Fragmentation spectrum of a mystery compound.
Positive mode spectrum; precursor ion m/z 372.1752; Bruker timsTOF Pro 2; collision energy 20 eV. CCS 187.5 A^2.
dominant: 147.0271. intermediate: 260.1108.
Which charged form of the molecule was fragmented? [M+H]+
Anyone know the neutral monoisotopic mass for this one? 371.1667
For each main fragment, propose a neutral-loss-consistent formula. 260.1108 C15H18NOS+, 147.0271 C9H7S+
Top-ranked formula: C20H25N3O2S
Hydrogen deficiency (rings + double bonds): 10
What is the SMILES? CC(C)c1noc(C(NCc2csc3ccccc23)C2CCOCC2)n1
Compound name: [(1-benzothiophen-3-yl)methyl][(oxan-4-yl)[3-(propan-2-yl)-1,2,4-oxadiazol-5-yl]methyl]amine
